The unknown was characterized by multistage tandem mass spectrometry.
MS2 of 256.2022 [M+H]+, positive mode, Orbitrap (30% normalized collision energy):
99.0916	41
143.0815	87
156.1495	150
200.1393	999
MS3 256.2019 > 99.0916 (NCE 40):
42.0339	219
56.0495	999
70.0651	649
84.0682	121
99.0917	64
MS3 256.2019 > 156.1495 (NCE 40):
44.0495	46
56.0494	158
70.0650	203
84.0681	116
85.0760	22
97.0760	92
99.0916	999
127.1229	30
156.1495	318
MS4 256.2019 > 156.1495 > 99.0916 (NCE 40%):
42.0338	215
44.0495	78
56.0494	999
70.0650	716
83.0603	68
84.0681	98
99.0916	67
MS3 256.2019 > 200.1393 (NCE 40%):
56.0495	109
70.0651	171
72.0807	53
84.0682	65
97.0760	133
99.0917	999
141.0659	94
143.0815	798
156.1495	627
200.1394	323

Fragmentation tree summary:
C13H26N3O2+ -(C8H15NO2)-> C5H11N2+
C13H26N3O2+ -(C5H8O2)-> C8H18N3+ -(C3H7N)-> C5H11N2+
C13H26N3O2+ -(C4H8)-> C9H18N3O2+
FORMULA: C13H25N3O2
SMILES: C1(CN2CCN(C(=O)OC(C)(C)C)CC2)CNC1
